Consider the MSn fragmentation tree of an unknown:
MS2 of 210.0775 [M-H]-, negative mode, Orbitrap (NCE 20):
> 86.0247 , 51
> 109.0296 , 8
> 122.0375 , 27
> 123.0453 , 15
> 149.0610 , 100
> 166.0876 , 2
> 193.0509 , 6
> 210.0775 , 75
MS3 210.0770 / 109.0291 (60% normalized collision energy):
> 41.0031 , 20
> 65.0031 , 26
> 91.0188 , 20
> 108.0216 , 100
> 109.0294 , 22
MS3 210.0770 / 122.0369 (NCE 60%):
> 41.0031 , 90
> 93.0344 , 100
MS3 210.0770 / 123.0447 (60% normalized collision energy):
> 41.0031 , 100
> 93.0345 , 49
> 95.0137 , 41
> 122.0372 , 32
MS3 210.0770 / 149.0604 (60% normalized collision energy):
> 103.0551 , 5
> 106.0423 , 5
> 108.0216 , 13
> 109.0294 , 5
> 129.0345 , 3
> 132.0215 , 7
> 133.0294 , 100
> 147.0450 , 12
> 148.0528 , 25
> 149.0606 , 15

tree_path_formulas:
C10H12NO4-, minus C4H7NO2 gives C6H5O2-
C10H12NO4-, minus C3H6NO2 gives C7H6O2-
C10H12NO4-, minus C3H5NO2 gives C7H7O2-
C10H12NO4-, minus CH3NO2 gives C9H9O2-
1. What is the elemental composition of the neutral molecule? C10H13NO4
2. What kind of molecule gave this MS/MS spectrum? Phenylpropanoic acids
3. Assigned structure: CC(N)(Cc1ccc(O)c(O)c1)C(=O)O
4. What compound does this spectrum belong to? methyldopa
